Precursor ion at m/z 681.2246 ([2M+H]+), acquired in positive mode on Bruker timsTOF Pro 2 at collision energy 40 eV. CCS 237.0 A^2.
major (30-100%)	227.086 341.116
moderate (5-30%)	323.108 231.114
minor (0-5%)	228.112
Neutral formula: C15H20N2O5S
Peak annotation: 341.116 C15H21N2O5S+; 231.114 C13H15N2O2+
Canonical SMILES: Cc1ccc(NC(=O)C(C)(C)C(=O)O)cc1N1CCCS1(=O)=O
